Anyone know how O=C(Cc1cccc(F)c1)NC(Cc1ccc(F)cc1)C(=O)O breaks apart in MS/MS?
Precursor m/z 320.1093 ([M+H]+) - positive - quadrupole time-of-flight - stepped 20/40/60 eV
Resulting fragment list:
[83.030, 4] [91.055, 8] [C7H7+] [101.039, 5] [C8H5+] [109.045, 41] [C7H6F+] [117.058, 2] [118.066, 18] [121.045, 7] [C8H6F+] [125.040, 3] [138.072, 100] [167.051, 3] [184.077, 26] [274.104, 5] [C16H14F2NO+]
